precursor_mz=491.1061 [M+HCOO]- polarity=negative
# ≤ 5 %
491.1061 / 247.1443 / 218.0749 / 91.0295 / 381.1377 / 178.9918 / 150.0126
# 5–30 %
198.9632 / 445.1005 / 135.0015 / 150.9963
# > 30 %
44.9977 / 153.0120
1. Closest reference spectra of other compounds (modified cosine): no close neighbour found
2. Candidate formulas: C20H22N4O4S2 (-0.8 ppm), C11H21F6N6O2PS (-2.1 ppm), C13H25ClFN6O4PS (+2.4 ppm), C24H19F4O2P (+4.5 ppm), C13H27N4O7PS2 (+4.5 ppm); 168 CHNOPSFCl formulas within 5 ppm
3. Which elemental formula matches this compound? C20H22N4O4S2
4. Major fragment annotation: 445.1005 C20H21N4O4S2-; 198.9632 C6H3N2O2S2-; 135.0015 C6H3N2S-
5. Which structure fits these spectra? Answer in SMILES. COc1cccc(CNC(=O)C2CCCN(S(=O)(=O)c3cccc4nsnc34)C2)c1
6. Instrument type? Orbitrap ID-X
7. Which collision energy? stepped or merged NCE 15/20/60
